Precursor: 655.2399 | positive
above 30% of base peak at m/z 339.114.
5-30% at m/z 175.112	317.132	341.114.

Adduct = [2M+Na]+
Formula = C17H20N2O2S
Groups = amide, methoxy, benzene ring, thiazole
Smiles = COc1cccc(C2(C(=O)NCc3nccs3)CCCC2)c1
Name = 1-(3-methoxyphenyl)-N-[(1,3-thiazol-2-yl)methyl]cyclopentane-1-carboxamide
Instrument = Bruker timsTOF Pro 2
Collision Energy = stepped 20/40/60 eV
Ccs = 252.9
